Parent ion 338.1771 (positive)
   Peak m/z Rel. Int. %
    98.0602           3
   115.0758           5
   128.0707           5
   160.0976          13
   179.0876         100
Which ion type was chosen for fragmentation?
[M+H]+
Formula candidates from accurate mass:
C18H24FNO4 (+2.6 ppm), C15H29Cl2N3O (+3.1 ppm), C8H22F3N7O4 (+3.8 ppm), C16H21F2N5O (-4.7 ppm); 34 CHNOPSFCl formulas within 10 ppm
Elemental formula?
C18H24FNO4
Which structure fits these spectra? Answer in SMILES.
COC1(C(=O)NC2CC(C)(C)Oc3cc(F)ccc32)CCOCC1
MS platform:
Bruker timsTOF Pro 2
Which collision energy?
20 eV
CCS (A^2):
180.6
